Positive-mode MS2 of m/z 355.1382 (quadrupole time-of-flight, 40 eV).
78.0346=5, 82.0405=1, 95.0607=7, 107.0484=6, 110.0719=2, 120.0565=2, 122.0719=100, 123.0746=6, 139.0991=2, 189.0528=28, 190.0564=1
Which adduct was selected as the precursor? [M+H]+
Which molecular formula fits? C16H17F3N4O2
Ion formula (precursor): C16H18F3N4O2+
What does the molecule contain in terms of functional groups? amide, benzene ring, trifluoromethyl
Predicted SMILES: O=C(Cc1cccc(OCC(F)(F)F)c1)NC1(c2nnc[nH]2)CCC1
What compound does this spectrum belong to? N-[1-(4H-1,2,4-triazol-3-yl)cyclobutyl]-2-[3-(2,2,2-trifluoroethoxy)phenyl]acetamide
